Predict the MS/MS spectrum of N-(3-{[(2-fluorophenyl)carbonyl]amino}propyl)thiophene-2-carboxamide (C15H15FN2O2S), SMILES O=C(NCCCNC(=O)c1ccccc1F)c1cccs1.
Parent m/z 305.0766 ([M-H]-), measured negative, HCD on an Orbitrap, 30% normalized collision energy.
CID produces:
41.998 = 1000 / 81.045 = 68 / 82.996 = 448 / 95.030 = 97 / 156.012 = 162 / 201.067 = 606
209.039 = 86 / 305.076 = 70
